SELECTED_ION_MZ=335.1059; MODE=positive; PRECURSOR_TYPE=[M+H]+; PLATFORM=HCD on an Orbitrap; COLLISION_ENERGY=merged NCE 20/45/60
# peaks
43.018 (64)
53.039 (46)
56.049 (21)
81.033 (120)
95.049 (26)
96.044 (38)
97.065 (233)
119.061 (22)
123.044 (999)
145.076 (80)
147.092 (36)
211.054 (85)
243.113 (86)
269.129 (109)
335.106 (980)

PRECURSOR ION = C16H19N2O4S+
FRAGMENTS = 123.044 C7H7O2+, 97.065 C6H9O+, 81.033 C5H5O+
FORMULA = C16H18N2O4S
RDBE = 9
GROUPS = amide; aniline nitrogen; sulfonamide; benzene ring; furan
SMILES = c1cc(N2CCCS2(=O)=O)ccc1NC(=O)c1cc(C)oc1C
